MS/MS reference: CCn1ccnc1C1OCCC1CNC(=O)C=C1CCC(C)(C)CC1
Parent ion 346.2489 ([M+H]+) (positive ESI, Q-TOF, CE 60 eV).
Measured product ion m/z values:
79.0552 0.13; 81.0711 0.53; 91.0552 0.15; 107.0865 0.29; 121.0772 0.57; 136.1001 0.25; 137.1081 0.44; 148.1004 0.15; 149.1083 0.46; 151.1126 0.22; 167.1186 1.00; 179.1186 0.12
CCS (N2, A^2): 193.8
